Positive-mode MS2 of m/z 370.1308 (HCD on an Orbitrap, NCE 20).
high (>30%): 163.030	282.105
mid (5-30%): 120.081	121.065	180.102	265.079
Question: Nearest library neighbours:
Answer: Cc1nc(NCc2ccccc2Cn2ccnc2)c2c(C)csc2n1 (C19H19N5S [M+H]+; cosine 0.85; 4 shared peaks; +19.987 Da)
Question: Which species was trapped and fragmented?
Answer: [M+H]+
Question: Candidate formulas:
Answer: C18H16FN5O3 (-0.5 ppm), C20H20ClN3O2 (-2.4 ppm), C13H20ClN9S (-4.2 ppm), C13H24F5NOS2 (+4.3 ppm); 47 CHNOPSFCl formulas within 5 ppm
Question: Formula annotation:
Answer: C18H16FN5O3
Question: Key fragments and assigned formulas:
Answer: 180.102 C10H14NO2+; 121.065 C8H9O+; 120.081 C8H10N+
Question: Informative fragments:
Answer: 120.081 = phenylalanine immonium
Question: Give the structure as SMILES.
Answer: COC(=O)C(Cc1ccccc1)NC(=O)c1cc(F)ccc1-n1cnnn1
